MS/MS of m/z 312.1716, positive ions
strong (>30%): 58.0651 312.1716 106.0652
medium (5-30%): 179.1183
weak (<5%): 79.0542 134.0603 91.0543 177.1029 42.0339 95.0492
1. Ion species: [M]+
2. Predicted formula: C18H22N3O2+
3. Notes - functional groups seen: amide; quaternary ammonium; benzene ring
4. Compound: Carcainium
5. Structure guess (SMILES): C[N+](C)(CC(=O)Nc1ccccc1)CC(=O)Nc1ccccc1
6. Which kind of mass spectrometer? Orbitrap ID-X
7. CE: stepped or merged NCE 20/45/60
